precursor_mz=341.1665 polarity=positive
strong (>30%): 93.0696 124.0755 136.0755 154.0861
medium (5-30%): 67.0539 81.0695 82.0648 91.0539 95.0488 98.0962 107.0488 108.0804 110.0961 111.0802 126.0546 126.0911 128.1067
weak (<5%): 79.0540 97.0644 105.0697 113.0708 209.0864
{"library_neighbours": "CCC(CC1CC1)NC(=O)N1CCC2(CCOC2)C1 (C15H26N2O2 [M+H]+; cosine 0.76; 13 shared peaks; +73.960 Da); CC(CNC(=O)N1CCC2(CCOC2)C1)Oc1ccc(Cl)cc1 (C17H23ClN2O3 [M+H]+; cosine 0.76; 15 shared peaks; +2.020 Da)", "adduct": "[M+H]+", "candidate_formulas": "C12H23ClF2N6O (+0.7 ppm), C17H22F2N2O3 (-1.8 ppm), C13H29N2O4PS (+1.9 ppm), C17H25ClF4 (+3.3 ppm); 23 CHNOPSFCl formulas within 5 ppm", "formula": "C17H22F2N2O3", "fragments": "154.0861 C8H12NO2+; 136.0755 C8H10NO+; 128.1067 C7H14NO+; 126.0546 C6H8NO2+; 124.0755 C7H10NO+; 93.0696 C7H9+; 91.0539 C7H7+; 82.0648 C5H8N+", "smiles": "CC(COc1ccc(F)cc1F)NC(=O)N1CCC2(CCO2)CC1", "instrument": "Orbitrap ID-X", "collision_energy": "NCE 30"}
